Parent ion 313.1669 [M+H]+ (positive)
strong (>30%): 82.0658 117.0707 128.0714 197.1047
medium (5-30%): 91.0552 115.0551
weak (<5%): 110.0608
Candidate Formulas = C17H20N4O2 (+3.2 ppm), C13H28O6S (-3.3 ppm), C14H26F2O3S (+8.2 ppm); 31 CHNOPSFCl formulas within 10 ppm
Formula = C17H20N4O2
Smiles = n1ccn(C2CC(C(=O)O)CC2NC2CCc3ccccc32)n1
Name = (3R,4S)-3-[(2,3-dihydro-1H-inden-1-yl)amino]-4-(1H-1,2,3-triazol-1-yl)cyclopentane-1-carboxylic acid
Instrument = Bruker timsTOF Pro 2
Collision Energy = 20/40/60 eV combined
Ccs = 169.8
